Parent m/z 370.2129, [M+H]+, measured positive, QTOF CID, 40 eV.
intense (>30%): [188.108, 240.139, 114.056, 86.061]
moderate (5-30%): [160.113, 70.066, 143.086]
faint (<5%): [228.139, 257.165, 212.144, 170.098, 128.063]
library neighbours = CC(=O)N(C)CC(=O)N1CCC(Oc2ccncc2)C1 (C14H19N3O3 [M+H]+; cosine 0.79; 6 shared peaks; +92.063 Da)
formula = C21H27N3O3
smiles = O=C(C)N(C)CC(=O)N1CCCC1c1nc(-c2ccccc2)c(C(C)C)o1
name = N-methyl-N-(2-oxo-2-{2-[4-phenyl-5-(propan-2-yl)-1,3-oxazol-2-yl]pyrrolidin-1-yl}ethyl)acetamide
